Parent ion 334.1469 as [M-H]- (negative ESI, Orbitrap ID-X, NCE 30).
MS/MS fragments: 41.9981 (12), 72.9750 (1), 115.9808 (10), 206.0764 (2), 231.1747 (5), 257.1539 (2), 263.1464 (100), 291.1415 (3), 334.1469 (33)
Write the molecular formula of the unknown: C18H25NO3S. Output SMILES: CC(C)(C)c1cc(CC2SC(=O)NC2=O)cc(C(C)(C)C)c1O.
